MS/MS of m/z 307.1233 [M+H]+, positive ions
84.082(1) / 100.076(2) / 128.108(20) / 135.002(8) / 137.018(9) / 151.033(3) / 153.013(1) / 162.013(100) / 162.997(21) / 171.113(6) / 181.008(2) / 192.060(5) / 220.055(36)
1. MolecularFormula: C14H18N4O2S
2. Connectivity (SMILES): CC(CN1CCOCC1)NC(=O)c1nc2cccnc2s1
3. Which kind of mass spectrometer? Bruker timsTOF Pro 2
4. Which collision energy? 40 eV
5. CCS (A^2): 172.8
